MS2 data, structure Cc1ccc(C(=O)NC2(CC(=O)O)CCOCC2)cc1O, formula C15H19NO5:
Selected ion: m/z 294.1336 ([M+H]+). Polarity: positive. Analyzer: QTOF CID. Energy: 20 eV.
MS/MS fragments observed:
{"mzs": [100.076,107.050,109.065,125.060,135.044,142.087,152.071,234.113,276.124,294.135],
 "intensities": [4,3,4,6,100,3,35,2,9,6],
 "label": ["C5H10NO+","C7H7O+","C7H9O+","C7H9O2+","C8H7O2+","C7H12NO2+","C8H10NO2+","C13H16NO3+","C15H18NO4+","C15H20NO5+"]}
Ion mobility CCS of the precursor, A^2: 167.2
